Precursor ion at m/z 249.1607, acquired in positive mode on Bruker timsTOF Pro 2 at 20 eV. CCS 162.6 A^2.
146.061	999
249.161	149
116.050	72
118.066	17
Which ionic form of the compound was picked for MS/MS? [M+H]+. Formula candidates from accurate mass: C13H25ClO2 (-3.6 ppm), C14H20N2O2 (+3.8 ppm), C11H24N2O2S (-9.8 ppm); 7 CHNOPSFCl formulas within 10 ppm. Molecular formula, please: C14H20N2O2. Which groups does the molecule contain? alcohol; methoxy; secondary amine; nitrile; benzene ring. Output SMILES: COc1cc(C#N)ccc1CNC(CO)C(C)C.
